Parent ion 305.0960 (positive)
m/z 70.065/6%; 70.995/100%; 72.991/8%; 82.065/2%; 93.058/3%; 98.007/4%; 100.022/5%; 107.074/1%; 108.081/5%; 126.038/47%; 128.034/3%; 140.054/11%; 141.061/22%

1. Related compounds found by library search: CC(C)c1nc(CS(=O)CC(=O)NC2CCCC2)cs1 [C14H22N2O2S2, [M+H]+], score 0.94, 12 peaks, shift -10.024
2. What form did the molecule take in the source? [M+H]+
3. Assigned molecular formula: C15H16N2O3S
4. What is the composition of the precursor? C15H17N2O3S+
5. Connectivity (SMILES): CC(C)c1nc(COc2cccc3c2NC(=O)CO3)cs1
6. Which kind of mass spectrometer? Bruker timsTOF Pro 2
7. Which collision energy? 60 eV
8. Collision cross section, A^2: 165.5
